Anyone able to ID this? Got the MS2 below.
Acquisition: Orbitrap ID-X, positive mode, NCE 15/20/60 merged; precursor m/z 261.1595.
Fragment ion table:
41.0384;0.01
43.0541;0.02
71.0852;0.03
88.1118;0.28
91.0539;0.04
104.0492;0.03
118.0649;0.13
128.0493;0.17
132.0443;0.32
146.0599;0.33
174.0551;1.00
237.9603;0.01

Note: [M+H]+ assumed; M = 261.1595 - 1.0073 = 260.1522 Da.
Q: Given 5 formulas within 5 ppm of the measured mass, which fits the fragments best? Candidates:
C15H20N2O2 -1.0 ppm, 100%
C10H21ClN6 +2.3 ppm, 42%
C8H20N8S -3.6 ppm, 58%
Fragment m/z 146.0599 (C9H8NO+) is derivable from C15H20N2O2 only; C8H20N8S lacks the atoms for it.
Highest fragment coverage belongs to C15H20N2O2, which deviates by -1.0 ppm and has RDBE 7.
The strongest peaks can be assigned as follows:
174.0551 C10H8NO2+, loss of C5H13N
146.0599 C9H8NO+, loss of C6H13NO
128.0493 C9H6N+, loss of C6H15NO2
118.0649 C8H8N+, loss of C7H13NO2
88.1118 C5H14N+, loss of C10H7NO2
Class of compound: Organoheterocyclic compounds > Indoles and derivatives > Indolyl carboxylic acids and derivatives
The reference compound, CC(C)CCNC(C(=O)O)c1c[nH]c2ccccc12, has the formula C15H20N2O2.
